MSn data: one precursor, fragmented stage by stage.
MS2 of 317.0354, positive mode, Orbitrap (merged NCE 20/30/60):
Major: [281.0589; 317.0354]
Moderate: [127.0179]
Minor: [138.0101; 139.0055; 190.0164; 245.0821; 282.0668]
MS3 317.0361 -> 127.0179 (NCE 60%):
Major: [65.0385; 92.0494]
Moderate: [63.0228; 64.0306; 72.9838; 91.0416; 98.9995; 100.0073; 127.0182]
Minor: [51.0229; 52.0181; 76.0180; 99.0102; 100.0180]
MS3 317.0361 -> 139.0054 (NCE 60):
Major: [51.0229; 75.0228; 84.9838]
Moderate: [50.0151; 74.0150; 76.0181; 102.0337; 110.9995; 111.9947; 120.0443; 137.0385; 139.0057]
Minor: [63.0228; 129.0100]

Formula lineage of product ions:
C15H11Cl2N4+ -(C9H5ClN3)-> C6H6ClN+
adduct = [M+H]+
formula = C15H10Cl2N4
smiles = c1(Nc2cccc(Cl)c2)nccc(-c2ccnc(Cl)c2)n1
